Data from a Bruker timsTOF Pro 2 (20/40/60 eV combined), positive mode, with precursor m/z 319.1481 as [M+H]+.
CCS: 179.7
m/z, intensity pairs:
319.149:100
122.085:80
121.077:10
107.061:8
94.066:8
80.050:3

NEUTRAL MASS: 318.1402
CANDIDATE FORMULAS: C8H24FN6O2PS (+1.6 ppm), C17H22N2O2S (+2.0 ppm), C13H22N2O7 (-5.9 ppm), C10H23FN2O8 (-9.5 ppm); 45 CHNOPSFCl formulas within 10 ppm
FORMULA: C17H22N2O2S
FRAGMENTS: 122.085 C7H10N2+, 121.077 C7H9N2+, 107.061 C6H7N2+, 94.066 C6H8N+
SMILES: Cc1ccnc(C)c1NS(=O)(=O)c1ccc(CC(C)C)cc1
